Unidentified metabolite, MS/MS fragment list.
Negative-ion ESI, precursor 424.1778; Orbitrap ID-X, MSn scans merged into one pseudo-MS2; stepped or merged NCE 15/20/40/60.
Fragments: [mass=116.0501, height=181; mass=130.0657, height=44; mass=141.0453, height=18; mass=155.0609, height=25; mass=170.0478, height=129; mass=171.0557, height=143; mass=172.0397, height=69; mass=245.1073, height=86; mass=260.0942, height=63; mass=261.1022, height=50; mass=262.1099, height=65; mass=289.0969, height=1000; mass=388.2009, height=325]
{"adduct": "[M+Cl]-", "precursor_ion": "C24H27ClN3O2-", "neutral_losses": "ClH (hydrogen chloride) to 388.2009", "formula": "C24H27N3O2", "rdbe": "13", "smiles": "Cc1cccc(C(=O)Nc2c(C(=O)N3CCC(C)CC3)[nH]c3ccc(C)cc23)c1"}
